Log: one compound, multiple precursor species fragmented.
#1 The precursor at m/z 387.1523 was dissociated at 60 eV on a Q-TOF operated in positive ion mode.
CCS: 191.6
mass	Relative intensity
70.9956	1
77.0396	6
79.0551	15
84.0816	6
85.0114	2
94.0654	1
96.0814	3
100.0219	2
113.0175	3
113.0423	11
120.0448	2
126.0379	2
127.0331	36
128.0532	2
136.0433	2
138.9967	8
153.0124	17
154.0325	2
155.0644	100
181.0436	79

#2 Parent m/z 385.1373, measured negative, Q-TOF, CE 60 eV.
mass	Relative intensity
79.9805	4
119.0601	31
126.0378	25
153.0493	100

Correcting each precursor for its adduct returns 386.1450 from 387.1523 as [M+H]+, 386.1446 from 385.1373 as [M-H]-.
Q: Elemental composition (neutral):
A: C16H26N4O3S2
Q: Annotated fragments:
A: from the [M+H]+ precursor, 181.0436 C8H9N2OS+; 155.0644 C7H11N2S+; 153.0124 C6H5N2OS+; 138.9967 C5H3N2OS+; 127.0331 C5H7N2S+
Q: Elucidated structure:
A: CCCS(=O)(=O)N1CCC(NC(=O)Nc2nc3c(s2)CCCC3)CC1
